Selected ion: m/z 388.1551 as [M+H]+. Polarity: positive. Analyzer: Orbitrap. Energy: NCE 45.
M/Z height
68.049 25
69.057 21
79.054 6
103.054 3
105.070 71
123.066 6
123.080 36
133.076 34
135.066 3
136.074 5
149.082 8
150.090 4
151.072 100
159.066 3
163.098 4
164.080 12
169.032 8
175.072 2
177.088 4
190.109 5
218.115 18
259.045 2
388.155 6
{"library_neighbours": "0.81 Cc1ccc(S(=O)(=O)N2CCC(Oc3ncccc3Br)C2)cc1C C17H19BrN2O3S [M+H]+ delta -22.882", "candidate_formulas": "C17H21N7O2S (+0.2 ppm), C18H27Cl2N3O2 (-0.5 ppm), C14H25ClF3N5S (+1.8 ppm), C22H23F2NOS (+2.5 ppm), C18H22N5O3P (+4.6 ppm); 47 CHNOPSFCl formulas within 5 ppm", "formula": "C17H21N7O2S", "precursor_ion": "C17H22N7O2S+", "smiles": "c1cc(S(=O)(=O)N2CCN(c3ncnc4c3nnn4C)CC2)c(C)cc1C"}
